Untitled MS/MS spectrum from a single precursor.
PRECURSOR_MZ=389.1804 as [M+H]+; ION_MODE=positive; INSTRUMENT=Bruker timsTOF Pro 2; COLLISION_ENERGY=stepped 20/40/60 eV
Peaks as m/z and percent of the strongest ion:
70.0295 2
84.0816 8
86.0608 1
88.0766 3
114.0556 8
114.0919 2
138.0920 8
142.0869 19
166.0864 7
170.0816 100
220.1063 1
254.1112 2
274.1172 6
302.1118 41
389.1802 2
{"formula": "C17H23F3N4O3", "smiles": "O=C(CCC(=O)N1CCCC(n2ccc(C(F)(F)F)n2)C1)N1CCOCC1", "name": "1-(morpholin-4-yl)-4-{3-[3-(trifluoromethyl)-1H-pyrazol-1-yl]piperidin-1-yl}butane-1,4-dione"}
